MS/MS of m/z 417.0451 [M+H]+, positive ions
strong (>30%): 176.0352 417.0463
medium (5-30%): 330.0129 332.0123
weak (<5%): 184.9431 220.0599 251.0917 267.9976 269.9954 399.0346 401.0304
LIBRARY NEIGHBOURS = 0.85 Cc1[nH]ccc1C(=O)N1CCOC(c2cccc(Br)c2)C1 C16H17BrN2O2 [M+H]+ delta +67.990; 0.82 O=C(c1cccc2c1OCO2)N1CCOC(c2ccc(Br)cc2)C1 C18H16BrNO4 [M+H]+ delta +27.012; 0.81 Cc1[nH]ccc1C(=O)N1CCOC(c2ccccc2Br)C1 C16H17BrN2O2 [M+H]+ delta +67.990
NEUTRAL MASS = 416.0372
FORMULA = C19H17BrN2O4
SMILES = O=C1COc2ccc(C(=O)N3CCOC(c4ccc(Br)cc4)C3)cc2N1
NAME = 6-[2-(4-bromophenyl)morpholine-4-carbonyl]-3,4-dihydro-2H-1,4-benzoxazin-3-one
INSTRUMENT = Bruker timsTOF Pro 2
COLLISION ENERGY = 20 eV
CCS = 191.8
